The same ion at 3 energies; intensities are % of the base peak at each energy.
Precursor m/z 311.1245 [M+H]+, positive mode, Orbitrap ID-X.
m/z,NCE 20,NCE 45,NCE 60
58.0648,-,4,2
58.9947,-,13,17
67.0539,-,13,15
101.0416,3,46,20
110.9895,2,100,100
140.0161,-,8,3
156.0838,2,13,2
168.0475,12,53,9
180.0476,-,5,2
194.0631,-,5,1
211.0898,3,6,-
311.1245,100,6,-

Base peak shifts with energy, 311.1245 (C15H23N2OS2+) first, then 110.9895 (C5H3OS+) at the top of the ramp.
FRAGMENTS: 168.0475 C8H10NOS+, 156.0838 C8H14NS+, 110.9895 C5H3OS+, 101.0416 C5H9S+, 67.0539 C5H7+, 58.9947 C2H3S+
FORMULA: C15H22N2OS2
SMILES: O=C(c1cccs1)N1CCCN(C2CCSCC2)CC1
